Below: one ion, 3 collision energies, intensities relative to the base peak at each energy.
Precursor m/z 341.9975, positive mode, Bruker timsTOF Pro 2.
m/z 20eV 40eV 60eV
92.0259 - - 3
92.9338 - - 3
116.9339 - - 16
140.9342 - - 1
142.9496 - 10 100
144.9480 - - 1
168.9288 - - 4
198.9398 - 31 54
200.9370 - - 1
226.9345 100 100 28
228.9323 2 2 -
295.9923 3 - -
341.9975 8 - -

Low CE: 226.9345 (C8H4BrO3+) most intense. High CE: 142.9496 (C5H4Br+) most intense.
{"adduct": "[M+H]+", "formula": "C13H12BrNO5", "smiles": "O=C(O)C1CCCN1C(=O)c1cc(Br)c2c(c1)OCO2"}
